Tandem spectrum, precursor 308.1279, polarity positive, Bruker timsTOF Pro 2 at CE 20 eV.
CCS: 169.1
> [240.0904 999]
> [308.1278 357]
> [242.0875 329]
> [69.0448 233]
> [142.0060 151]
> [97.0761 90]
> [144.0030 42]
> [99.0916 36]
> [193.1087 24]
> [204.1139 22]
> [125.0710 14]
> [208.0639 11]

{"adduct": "[M+H]+", "candidate_formulas": "C14H18ClN5O (+2.1 ppm), C14H17F4NO2 (+3.5 ppm), C14H20F3NOS (-3.7 ppm), C12H14FN7O2 (+4.3 ppm); 39 CHNOPSFCl formulas within 10 ppm", "formula": "C14H18ClN5O", "precursor_ion": "C14H19ClN5O+", "smiles": "C1CN(C(=O)c2cc(Cl)cn2C)CC(c2ncc[nH]2)N1C"}
